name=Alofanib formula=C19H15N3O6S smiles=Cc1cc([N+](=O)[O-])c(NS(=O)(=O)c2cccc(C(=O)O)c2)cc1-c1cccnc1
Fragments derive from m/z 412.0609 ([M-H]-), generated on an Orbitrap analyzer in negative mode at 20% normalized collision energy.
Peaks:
intense [over 30%]: 412.0593 [C19H14N3O6S-]
moderate [5 to 30%]: 141.0013 [C6H5O2S-]	228.0773 [C12H10N3O2-]	368.0694 [C18H14N3O4S-]
faint [up to 5%]: 184.9909 [C7H5O4S-]	304.1078	321.0689 [C18H13N2O2S-]
